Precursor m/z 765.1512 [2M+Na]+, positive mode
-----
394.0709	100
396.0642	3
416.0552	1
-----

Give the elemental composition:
C17H16F3NO3S
Formula, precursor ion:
C34H32F6N2NaO6S2+
Which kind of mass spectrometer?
Bruker timsTOF Pro 2
Energy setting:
40 eV
Collision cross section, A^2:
263.7
